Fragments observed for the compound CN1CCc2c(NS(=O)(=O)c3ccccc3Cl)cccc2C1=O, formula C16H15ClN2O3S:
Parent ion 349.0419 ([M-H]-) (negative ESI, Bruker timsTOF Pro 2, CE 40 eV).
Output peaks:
strong (>30%): 98.931 111.000 [C6H4Cl-] 173.072 [C10H9N2O-] 174.962 [C6H4ClO2S-]
medium (5-30%): 175.087 [C10H11N2O-] 349.042 [C16H14ClN2O3S-]
weak (<5%): 158.049 [C9H6N2O-] 192.081 219.056 233.071 234.079 247.088 249.103 283.019 [C14H7N2O3S-] 298.044 [C15H10N2O3S-]
Collision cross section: 176.8
